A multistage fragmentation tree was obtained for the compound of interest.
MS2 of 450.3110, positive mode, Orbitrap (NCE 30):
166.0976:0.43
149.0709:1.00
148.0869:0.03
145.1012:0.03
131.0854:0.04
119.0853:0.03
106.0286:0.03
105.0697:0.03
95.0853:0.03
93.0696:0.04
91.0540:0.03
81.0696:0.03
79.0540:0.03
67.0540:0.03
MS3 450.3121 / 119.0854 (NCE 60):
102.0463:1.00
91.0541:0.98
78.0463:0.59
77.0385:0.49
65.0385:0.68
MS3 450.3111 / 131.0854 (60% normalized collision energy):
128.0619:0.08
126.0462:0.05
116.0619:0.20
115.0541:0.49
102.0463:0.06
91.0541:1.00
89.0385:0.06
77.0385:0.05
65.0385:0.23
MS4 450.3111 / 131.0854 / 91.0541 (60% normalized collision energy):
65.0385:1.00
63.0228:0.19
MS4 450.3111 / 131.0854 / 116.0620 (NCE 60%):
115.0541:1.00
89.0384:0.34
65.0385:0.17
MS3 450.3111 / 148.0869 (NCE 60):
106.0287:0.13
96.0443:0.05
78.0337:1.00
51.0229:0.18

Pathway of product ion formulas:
C28H40N3O2+, minus C19H29N3O2 gives C9H11+
C28H40N3O2+, minus C18H29N3O2 gives C10H11+, minus C3H4 gives C7H7+
C28H40N3O2+, minus C18H29N3O2 gives C10H11+, minus CH3 gives C9H8+
C28H40N3O2+, minus C20H30O2 gives C8H10N3+
Q: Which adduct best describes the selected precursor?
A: [M+H]+
Q: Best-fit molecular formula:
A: C28H39N3O2
Q: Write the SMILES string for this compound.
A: C(=CCC=CCC=CCC=CCCCC(=O)NCCNC(=O)c1cccnc1)CC=CCC
Q: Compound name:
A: Nicodicosapent
